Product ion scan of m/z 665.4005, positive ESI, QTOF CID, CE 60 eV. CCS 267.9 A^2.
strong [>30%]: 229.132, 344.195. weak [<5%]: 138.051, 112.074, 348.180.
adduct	[2M+Na]+
formula	C17H27N3O3
precursor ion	C34H54N6NaO6+
smiles	CC(C)(O)CNC(=O)Nc1ncccc1OCC1CCCCC1
